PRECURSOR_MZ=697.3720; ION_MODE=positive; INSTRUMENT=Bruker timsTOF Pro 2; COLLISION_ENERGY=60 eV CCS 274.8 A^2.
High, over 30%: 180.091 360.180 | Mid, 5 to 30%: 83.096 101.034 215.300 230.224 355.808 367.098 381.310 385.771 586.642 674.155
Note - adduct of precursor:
[2M+Na]+
If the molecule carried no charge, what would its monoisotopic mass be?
337.1903
Which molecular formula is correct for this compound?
C19H23N5O
Major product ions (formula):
360.180 C19H23N5NaO+
Identify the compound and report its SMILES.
COCc1cc(NC2c3ccccc3CCCC2C)n2ncnc2n1
